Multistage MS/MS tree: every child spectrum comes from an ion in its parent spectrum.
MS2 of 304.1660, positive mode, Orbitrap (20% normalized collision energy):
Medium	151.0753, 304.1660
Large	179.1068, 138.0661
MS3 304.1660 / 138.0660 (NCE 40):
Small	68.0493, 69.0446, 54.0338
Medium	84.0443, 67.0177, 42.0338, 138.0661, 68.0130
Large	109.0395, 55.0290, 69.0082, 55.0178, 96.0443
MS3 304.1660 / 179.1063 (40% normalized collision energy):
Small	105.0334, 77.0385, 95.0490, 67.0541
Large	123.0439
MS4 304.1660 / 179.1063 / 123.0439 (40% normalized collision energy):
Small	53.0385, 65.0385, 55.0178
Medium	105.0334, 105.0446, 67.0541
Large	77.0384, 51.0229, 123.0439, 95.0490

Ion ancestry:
C16H22N3O3+, minus C10H14O2 gives C6H8N3O+
C16H22N3O3+, minus C5H7N3O gives C11H15O2+, minus C4H8 gives C7H7O2+
Question: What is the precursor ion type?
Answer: [M+H]+
Question: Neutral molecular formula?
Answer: C16H21N3O3
Question: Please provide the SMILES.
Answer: CCOc1ccc(CNc2nc(=O)cc(C)[nH]2)cc1OCC
